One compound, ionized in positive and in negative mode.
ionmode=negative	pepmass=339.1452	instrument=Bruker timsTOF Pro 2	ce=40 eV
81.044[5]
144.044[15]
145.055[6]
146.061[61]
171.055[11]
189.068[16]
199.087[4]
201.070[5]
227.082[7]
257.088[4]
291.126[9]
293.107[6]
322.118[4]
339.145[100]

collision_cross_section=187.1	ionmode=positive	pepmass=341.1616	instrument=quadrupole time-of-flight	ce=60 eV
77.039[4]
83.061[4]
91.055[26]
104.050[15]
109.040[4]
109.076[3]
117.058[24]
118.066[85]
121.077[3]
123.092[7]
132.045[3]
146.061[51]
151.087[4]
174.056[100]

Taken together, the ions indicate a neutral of 340.1525 from 339.1452 as [M-H]-, 340.1543 from 341.1616 as [M+H]+.
FORMULA: C18H20N4O3
FRAGMENTS: from the [M-H]- precursor, 293.107 C16H13N4O2-, 291.126 C17H15N4O-, 189.068 C10H9N2O2-, 145.055 C9H7NO-
SMILES: Cn1ccnc1C1OCCC1NC(=O)c1ccc2c(c1)CCC(=O)N2
